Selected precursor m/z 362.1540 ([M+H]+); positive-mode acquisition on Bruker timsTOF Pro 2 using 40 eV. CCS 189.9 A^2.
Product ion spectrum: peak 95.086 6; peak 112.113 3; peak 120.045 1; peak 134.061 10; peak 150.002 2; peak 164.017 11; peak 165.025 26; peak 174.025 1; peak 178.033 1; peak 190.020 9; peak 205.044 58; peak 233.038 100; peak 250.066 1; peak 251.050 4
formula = C18H23N3O3S
smiles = COc1ccc(Nc2nc(C(=O)N3CCCC3C(C)(C)O)cs2)cc1
